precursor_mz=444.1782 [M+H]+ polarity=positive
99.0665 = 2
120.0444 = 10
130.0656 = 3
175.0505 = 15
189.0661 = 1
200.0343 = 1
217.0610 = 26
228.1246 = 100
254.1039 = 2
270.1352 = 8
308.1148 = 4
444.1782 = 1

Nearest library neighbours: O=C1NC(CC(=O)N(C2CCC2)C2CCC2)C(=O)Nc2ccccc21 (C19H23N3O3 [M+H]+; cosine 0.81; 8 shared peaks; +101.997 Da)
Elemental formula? C23H21N7O3
Assigned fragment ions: 270.1352 C14H16N5O+; 228.1246 C12H14N5+; 217.0610 C11H9N2O3+; 175.0505 C9H7N2O2+; 120.0444 C7H6NO+
Assigned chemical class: Organoheterocyclic compounds / Benzodiazepines
Structure, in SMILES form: O=C(CC1NC(=O)c2ccccc2NC1=O)Nc1n[nH]c(CCc2c[nH]c3ccccc23)n1
Which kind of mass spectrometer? Orbitrap ID-X
CE: 30% (normalized)
